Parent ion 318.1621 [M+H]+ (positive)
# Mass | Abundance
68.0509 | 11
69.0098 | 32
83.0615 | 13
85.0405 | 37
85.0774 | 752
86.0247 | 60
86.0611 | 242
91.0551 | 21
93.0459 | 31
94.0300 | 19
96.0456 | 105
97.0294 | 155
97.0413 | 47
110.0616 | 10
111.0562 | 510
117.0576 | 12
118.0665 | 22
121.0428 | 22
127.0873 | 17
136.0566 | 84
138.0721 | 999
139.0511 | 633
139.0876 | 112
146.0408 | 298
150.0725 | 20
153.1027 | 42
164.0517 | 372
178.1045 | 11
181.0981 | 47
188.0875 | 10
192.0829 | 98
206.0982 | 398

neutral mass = 317.1540
candidate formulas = C17H20FN3O2 (+2.7 ppm), C9H25ClFN7S (-5.2 ppm), C10H25F2N5S2 (+9.1 ppm), C15H28NO2PS (-9.5 ppm); 31 CHNOPSFCl formulas within 10 ppm
formula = C17H20FN3O2
fragments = 206.0982 C12H13FNO+, 192.0829 C11H11FNO+, 164.0517 C9H7FNO+, 146.0408 C9H5FN+, 139.0511 C6H7N2O2+, 138.0721 C8H9FN+, 86.0611 C4H8NO+, 85.0774 C4H9N2+
groups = amide; benzene ring; aryl fluoride
smiles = CCCc1noc(CCCC(=O)N2CCc3ccc(F)cc32)n1
instrument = Bruker timsTOF Pro 2
collision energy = 40 eV
ccs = 175.0
